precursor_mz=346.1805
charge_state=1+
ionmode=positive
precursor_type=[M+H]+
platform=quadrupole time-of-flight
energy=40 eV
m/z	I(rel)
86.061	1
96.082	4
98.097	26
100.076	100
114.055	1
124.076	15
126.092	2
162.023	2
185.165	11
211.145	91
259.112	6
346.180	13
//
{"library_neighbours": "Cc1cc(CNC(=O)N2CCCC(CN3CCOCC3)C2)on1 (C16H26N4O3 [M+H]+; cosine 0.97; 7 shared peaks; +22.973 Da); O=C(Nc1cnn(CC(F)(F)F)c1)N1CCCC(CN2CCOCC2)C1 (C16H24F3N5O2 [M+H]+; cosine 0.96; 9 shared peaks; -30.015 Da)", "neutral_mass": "345.1722", "formula": "C15H27N3O4S", "precursor_ion": "C15H28N3O4S+", "fragments": "259.112 C11H19N2O3S+; 211.145 C11H19N2O2+; 185.165 C10H21N2O+; 124.076 C7H10NO+; 100.076 C5H10NO+; 98.097 C6H12N+; 96.082 C6H10N+", "neutral_losses": "C4H9NO (morpholine) to 259.112", "diagnostic_ions": "100.076 = methylene-morpholinium", "groups": "sulfone; tertiary amine; urea; piperidine; morpholine", "smiles": "O=C(NC1CCS(=O)(=O)C1)N1CCCC(CN2CCOCC2)C1"}
